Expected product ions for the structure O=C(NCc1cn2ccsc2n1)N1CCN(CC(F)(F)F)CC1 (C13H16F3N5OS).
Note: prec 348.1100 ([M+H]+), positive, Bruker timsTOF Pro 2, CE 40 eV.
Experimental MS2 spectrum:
111.002; 4 | 137.018; 100 | 169.096; 7 | 180.023; 8
